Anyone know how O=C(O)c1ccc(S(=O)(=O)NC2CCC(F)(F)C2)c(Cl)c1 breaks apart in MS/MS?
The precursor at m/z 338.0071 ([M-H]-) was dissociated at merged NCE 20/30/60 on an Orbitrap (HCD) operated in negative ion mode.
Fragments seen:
[111.000,7][C6H4Cl-] [126.011,12] [174.962,25][C6H4ClO2S-] [189.973,38][C6H5ClNO2S-] [254.004,6][C11H9ClNO2S-] [274.010,32][C11H10ClFNO2S-] [294.017,100][C11H11ClF2NO2S-] [338.008,20][C12H11ClF2NO4S-]
